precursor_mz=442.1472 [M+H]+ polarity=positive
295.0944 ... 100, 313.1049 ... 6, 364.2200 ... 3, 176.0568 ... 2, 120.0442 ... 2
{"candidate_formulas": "C19H19N7O6 (+0.5 ppm), C11H27Cl2F2N9OS (-1.2 ppm), C15H26F2N5O4PS (-2.7 ppm), C17H24FN7O2S2 (-4.0 ppm); 106 CHNOPSFCl formulas within 5 ppm", "formula": "C19H19N7O6", "np_class": "Alkaloids > Pseudoalkaloids", "smiles": "Nc1nc(=O)c2nc(CNc3ccc(C(=O)NC(CCC(=O)O)C(=O)O)cc3)cnc2[nH]1", "name": "2-((4-((2-Amino-4-Oxo-1H-Pteridin-6-Yl)Methylamino)Benzoyl)Amino)Pentanedioic Acid", "instrument": "Orbitrap ID-X", "collision_energy": "NCE 15%"}
